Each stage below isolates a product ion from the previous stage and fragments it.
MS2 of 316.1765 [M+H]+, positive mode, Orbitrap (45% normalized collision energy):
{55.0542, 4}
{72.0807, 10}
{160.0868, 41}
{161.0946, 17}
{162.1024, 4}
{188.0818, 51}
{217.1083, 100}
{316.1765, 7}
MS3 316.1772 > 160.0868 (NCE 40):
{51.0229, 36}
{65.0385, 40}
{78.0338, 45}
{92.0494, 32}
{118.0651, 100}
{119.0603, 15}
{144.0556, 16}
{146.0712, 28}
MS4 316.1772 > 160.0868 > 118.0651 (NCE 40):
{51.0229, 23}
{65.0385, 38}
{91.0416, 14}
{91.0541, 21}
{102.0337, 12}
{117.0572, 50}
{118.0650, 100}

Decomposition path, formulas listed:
C16H22N5O2+ -(C7H12N2O2)-> C9H10N3+ -(CH2N2)-> C8H8N+
Molecular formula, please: C16H21N5O2. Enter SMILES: Cc1cc(C(=O)N2CC(=O)NCC2(C)C)c2c(C)nn(C)c2n1.
